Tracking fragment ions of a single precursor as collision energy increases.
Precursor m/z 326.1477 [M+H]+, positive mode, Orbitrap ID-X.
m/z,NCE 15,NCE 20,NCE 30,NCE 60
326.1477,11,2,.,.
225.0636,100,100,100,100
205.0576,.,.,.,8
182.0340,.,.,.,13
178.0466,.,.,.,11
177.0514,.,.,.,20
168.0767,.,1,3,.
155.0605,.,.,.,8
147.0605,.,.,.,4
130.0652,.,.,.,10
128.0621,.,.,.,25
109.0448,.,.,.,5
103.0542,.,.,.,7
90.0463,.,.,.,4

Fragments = 225.0636 C11H8F3N2+; 178.0466 C10H6F2N+; 130.0652 C9H8N+
Formula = C16H18F3N3O
Smiles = FC(F)(F)c1ccn(-c2ccc(CNC3CCOCC3)cc2)n1
